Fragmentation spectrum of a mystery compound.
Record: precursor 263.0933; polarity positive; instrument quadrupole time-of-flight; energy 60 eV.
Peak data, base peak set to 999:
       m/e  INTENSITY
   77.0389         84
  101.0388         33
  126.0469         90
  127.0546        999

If [M+H]+ is correct, the neutral compound is 263.0933 - 1.0073 = 262.0860 Da.
Elemental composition C15H10N4O (+2.1 ppm, RDBE 13), picked from 25 formulas within 10 ppm.
Observed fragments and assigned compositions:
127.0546 C10H7+, loss of C5H4N4O
126.0469 C10H6+, loss of C5H5N4O
77.0389 C6H5+, loss of C9H6N4O; phenyl
For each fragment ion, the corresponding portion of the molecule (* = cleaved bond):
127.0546 *c1ccc2ccccc2c1
126.0469 *c1ccc2ccccc2c1
Everything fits N#Cc1cnn(C(=O)c2ccc3ccccc3c2)c1N, a C15H10N4O molecule.
